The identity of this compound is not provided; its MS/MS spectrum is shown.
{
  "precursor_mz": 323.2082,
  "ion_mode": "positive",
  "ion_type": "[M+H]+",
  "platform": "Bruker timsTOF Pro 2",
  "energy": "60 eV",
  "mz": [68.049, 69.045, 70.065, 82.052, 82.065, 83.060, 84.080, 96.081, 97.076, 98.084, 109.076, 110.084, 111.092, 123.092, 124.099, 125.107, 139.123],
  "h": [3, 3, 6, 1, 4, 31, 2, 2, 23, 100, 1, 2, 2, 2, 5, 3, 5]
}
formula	C16H26N4O3
smiles	CCOC(=O)C(CC)N1CCN(Cc2noc(C3CC3)n2)CC1
